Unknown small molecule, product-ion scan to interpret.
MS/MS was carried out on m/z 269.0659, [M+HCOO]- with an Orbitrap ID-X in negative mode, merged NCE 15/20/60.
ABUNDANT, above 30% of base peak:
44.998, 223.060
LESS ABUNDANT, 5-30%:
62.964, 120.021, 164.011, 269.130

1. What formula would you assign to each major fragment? 223.060 C11H11O5-, 164.011 C8H4O4-, 120.021 C7H4O2-, 44.998 CHO2-
2. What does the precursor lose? CH2O2 (formic acid from the adduct) to 223.060
3. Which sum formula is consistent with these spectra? C11H12O5
4. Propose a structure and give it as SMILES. COc1cc(O)c2c(c1)C(O)C(C)OC2=O
